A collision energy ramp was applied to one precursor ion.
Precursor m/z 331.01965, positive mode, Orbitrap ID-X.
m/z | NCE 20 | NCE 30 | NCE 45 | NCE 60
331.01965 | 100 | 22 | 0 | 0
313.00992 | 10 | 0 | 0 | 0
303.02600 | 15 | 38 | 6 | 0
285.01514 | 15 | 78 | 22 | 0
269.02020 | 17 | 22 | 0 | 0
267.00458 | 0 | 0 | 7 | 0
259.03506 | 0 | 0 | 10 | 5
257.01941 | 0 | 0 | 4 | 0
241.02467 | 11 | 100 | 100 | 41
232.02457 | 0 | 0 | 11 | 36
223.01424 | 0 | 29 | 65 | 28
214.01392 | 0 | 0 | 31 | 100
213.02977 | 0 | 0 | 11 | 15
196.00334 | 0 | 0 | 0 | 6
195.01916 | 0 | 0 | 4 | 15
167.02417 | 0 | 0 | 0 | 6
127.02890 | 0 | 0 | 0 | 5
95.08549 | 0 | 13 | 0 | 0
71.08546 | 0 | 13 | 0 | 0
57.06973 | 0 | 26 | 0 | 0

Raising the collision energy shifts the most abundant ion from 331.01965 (C14H7N2O8+) to 214.01392 (C11H4NO4+).
Adduct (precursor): [M+H]+. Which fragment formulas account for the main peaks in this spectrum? 303.02600 C13H7N2O7+; 285.01514 C13H5N2O6+; 269.02020 C13H5N2O5+; 241.02467 C12H5N2O4+; 223.01424 C12H3N2O3+; 214.01392 C11H4NO4+; 213.02977 C11H5N2O3+; 195.01916 C11H3N2O2+. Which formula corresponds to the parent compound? C14H6N2O8. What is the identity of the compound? pyrroloquinoline quinone. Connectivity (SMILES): O=C(O)c1cc(C(=O)O)c2c(n1)C(=O)C(=O)c1cc(C(=O)O)[nH]c1-2. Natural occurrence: Theonella swinhoei.
